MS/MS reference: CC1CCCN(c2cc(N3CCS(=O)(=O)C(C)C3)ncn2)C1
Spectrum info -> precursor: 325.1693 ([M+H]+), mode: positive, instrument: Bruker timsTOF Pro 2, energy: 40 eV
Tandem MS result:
Intense at m/z 325.170 [C15H25N4O2S+] 261.208 [C15H25N4+].
Moderate at m/z 259.192 [C15H23N4+] 191.131 217.145 [C12H17N4+] 205.147 219.161 [C12H19N4+] 206.161 255.092 [C10H15N4O2S+] 179.130 [C9H15N4+] 233.177 [C13H21N4+].
